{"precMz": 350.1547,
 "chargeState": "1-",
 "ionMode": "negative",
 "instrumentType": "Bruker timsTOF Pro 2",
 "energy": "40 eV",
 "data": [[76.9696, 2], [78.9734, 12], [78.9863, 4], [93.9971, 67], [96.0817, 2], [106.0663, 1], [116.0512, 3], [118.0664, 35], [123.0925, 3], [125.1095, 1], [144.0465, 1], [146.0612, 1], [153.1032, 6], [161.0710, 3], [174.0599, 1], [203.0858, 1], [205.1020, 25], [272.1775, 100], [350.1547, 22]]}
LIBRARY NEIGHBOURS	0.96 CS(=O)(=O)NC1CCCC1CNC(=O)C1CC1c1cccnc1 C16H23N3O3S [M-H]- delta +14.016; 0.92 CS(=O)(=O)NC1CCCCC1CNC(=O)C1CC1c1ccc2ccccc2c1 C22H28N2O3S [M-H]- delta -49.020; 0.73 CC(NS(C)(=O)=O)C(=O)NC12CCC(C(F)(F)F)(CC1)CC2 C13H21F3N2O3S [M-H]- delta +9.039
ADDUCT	[M-H]-
CANDIDATE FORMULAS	C15H19F2N7O (+0.2 ppm), C17H25N3O3S (+0.9 ppm), C10H25N9OS2 (-1.1 ppm), C15H27F2N3S2 (+1.5 ppm), C14H27Cl2N5O (+7.7 ppm); 48 CHNOPSFCl formulas within 10 ppm
FORMULA	C17H25N3O3S
RDBE	7
SMILES	CS(=O)(=O)NC1CCCCC1CNC(=O)C1CC1c1cccnc1
